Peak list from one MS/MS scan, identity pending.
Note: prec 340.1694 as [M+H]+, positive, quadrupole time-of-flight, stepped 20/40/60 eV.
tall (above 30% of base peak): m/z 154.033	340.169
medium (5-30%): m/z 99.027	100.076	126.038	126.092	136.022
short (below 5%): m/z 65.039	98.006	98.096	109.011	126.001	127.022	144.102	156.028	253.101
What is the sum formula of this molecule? C16H25N3O3S
Structure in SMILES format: CC(C)c1ncsc1C(=O)N1CCOC(CN2CCOCC2)C1
